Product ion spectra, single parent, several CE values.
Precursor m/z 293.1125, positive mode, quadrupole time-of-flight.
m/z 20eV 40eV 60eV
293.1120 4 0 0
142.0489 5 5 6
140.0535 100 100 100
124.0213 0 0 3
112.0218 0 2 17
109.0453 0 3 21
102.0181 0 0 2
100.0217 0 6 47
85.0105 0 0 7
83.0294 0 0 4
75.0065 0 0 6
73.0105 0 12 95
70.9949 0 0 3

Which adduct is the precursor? [M+H]+. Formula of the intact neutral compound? C15H17FN2OS. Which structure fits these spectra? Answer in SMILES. s1c(C)cnc1C(C)(C)NC(=O)Cc1ccc(F)cc1.
